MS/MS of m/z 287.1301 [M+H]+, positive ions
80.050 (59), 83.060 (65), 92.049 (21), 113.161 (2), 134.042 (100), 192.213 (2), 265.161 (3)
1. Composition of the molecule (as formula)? C15H15FN4O
2. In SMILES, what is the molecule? N#Cc1ccc(F)c(CNC2CCOC2c2ccn[nH]2)c1
3. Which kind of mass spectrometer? Bruker timsTOF Pro 2
4. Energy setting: 60 eV
5. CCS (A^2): 185.5
